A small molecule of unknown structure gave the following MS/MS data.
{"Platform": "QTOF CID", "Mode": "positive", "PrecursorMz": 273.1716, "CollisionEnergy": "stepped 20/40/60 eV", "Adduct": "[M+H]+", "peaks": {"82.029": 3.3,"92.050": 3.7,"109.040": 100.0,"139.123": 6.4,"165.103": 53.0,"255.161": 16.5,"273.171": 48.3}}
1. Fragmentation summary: 255.161 C15H19N4+; 165.103 C9H13N2O+; 139.123 C8H15N2+; 109.040 C5H5N2O+; 92.050 C6H6N+
2. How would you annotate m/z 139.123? C8H15N2+
3. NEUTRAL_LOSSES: H2O (water) to 255.161
4. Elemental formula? C15H20N4O
5. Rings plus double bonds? 8
6. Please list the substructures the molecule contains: amide, pyridine, pyrazole
7. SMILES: O=C(Nc1cc(C)ccn1)c1cnn(CC(C)C)c1C
